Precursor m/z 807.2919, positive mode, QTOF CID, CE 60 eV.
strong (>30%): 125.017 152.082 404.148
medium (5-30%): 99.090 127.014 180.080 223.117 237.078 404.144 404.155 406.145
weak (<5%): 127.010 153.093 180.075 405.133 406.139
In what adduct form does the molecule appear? [2M+H]+
Calc. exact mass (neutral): 403.1411
Formula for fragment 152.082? C7H10N3O+
Candidate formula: C19H22ClN5O3
How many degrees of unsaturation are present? 11
What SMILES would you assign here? O=C(Cn1nc2n(c1=O)CCCC2)N1CCN(Cc2ccc(Cl)cc2)C(=O)C1
